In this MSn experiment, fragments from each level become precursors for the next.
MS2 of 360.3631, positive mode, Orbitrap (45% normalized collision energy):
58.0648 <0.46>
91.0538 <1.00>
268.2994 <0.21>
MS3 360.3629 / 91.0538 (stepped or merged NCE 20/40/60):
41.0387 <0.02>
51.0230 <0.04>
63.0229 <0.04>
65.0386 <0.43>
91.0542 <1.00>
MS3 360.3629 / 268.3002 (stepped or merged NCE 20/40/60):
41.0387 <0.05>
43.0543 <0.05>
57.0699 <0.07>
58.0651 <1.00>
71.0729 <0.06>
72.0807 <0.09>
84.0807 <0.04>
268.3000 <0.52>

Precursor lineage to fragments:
C25H46N+, minus C18H39N gives C7H7+
C25H46N+, minus C7H8 gives C18H38N+
What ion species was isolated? [M]+
Elemental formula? C25H46N+
What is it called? Cetalkonium
Best-matching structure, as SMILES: C(CCCCCCCCC)CCCCCC[N+](C)(C)Cc1ccccc1
